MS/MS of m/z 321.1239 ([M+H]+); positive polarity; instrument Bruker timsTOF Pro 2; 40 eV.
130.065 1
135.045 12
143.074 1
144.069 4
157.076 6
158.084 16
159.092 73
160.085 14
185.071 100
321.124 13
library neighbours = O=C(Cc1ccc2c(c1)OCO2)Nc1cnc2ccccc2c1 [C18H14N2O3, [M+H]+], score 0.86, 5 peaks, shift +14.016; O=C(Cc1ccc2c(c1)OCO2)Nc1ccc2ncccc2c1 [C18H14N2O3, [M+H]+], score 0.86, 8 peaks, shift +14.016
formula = C19H16N2O3
precursor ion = C19H17N2O3+
fragments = 185.071 C11H9N2O+; 159.092 C10H11N2+; 158.084 C10H10N2+; 157.076 C10H9N2+; 135.045 C8H7O2+
diagnostic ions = 135.045 = methylenedioxybenzyl or methoxybenzoyl
rdbe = 13
smiles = Cc1ccc(NC(=O)Cc2ccc3c(c2)OCO3)c2cccnc12
